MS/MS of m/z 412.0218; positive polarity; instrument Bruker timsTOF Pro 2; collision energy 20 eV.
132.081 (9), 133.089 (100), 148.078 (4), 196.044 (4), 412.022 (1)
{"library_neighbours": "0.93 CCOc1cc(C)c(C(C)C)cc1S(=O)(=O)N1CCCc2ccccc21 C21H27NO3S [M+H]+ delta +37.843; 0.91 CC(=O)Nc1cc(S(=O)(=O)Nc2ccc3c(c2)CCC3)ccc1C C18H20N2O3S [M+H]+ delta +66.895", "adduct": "[M+H]+", "neutral_mass": "411.0140", "formula": "C17H18BrNO4S", "groups": "methoxy; aniline nitrogen; sulfonamide; benzene ring; aryl bromide", "smiles": "COc1cc(S(=O)(=O)N2CCCc3ccccc32)c(OC)cc1Br", "name": "1-(4-bromo-2,5-dimethoxybenzenesulfonyl)-1,2,3,4-tetrahydroquinoline"}
